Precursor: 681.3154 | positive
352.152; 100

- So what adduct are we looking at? [2M+Na]+
- Molecular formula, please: C19H23NO4
- Which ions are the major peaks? 352.152 C19H23NNaO4+
- Ring/double-bond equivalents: 9
- Which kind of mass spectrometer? Bruker timsTOF Pro 2
- Which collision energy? 40 eV
- Collision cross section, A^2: 269.0
